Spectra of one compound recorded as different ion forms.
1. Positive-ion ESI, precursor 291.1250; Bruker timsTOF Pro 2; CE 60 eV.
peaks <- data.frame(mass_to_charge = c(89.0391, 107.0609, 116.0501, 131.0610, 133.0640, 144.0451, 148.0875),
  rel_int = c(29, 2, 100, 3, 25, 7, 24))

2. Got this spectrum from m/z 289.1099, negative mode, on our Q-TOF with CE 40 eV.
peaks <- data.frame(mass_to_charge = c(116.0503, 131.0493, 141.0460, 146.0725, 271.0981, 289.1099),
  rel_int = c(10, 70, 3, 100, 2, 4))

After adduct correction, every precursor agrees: 290.1177 from 291.1250 as [M+H]+; 290.1172 from 289.1099 as [M-H]-.
Give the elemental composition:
C17H14N4O
Peak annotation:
from the [M+H]+ precursor, 148.0875 C8H10N3+; 144.0451 C9H6NO+; 116.0501 C8H6N+
Q: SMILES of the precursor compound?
Cn1c(NC(=O)c2cccc3cc[nH]c23)nc2ccccc21
